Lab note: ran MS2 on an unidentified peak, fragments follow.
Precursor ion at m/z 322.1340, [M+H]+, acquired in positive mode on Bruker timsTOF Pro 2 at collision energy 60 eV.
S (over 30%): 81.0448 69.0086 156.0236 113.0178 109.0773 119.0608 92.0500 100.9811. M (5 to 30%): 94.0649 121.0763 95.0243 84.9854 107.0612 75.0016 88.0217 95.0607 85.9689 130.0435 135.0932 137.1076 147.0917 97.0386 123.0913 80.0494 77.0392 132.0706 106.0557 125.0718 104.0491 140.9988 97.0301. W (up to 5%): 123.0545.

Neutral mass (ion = [M+H]+): 322.1340 - 1.0073 = 321.1267 Da.
Filtering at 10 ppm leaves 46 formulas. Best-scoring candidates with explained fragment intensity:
C11H20FN5O3S -1.1 ppm, 100%
C14H19N5O2S +2.4 ppm, 100%
C12H24N3O3PS -2.7 ppm, 99%
C13H24ClN3O2S -3.3 ppm, 93%
C11H23N5O2S2 -8.1 ppm, 93%
Rather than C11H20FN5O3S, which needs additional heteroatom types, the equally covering C14H19N5O2S is selected (+2.4 ppm, RDBE 8).
Sub-formulas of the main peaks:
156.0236 C5H6N3OS+, loss of C9H14N2O
121.0763 C7H9N2+, loss of C7H11N3O2S
119.0608 C7H7N2+, loss of C7H13N3O2S
113.0178 C4H5N2S+, loss of C10H15N3O2
109.0773 C6H9N2+, loss of C8H11N3O2S
95.0243 C4H3N2O+, loss of C10H17N3OS
94.0649 C6H8N+, loss of C8H12N4O2S
92.0500 C6H6N+, loss of C8H14N4O2S
81.0448 C4H5N2+, loss of C10H15N3O2S
Bond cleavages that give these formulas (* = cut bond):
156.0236 *C(=O)Nc1nnc(CC)s1
113.0178 *c1nnc(CC)s1
109.0773 *C(*)c1cnn(CC)c1
81.0448 *Cn1cc(*)cn1
Pretty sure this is (2S,3S)-N-(5-ethyl-1,3,4-thiadiazol-2-yl)-2-(1-ethyl-1H-pyrazol-4-yl)oxolane-3-carboxamide, C14H19N5O2S, SMILES CCc1nnc(NC(=O)C2CCOC2c2cnn(CC)c2)s1.
